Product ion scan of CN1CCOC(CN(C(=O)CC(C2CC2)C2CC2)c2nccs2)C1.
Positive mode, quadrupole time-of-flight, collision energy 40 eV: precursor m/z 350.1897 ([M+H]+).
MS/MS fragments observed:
216.0983:6
214.1013:100 = C9H16N3OS+
157.0437:12 = C6H9N2OS+
139.0330:20 = C6H7N2S+
115.0327:2 = C4H7N2S+
114.0921:32 = C6H12NO+
113.0175:4 = C4H5N2S+
112.0764:10 = C6H10NO+
109.1018:3 = C8H13+
100.0766:5 = C5H10NO+
95.0861:14 = C7H11+
93.0705:4 = C7H9+
91.0548:4 = C7H7+
88.0759:4 = C4H10NO+
86.0060:5 = C3H4NS+
81.0698:2 = C6H9+
72.0809:4 = C4H10N+
67.0547:6 = C5H7+
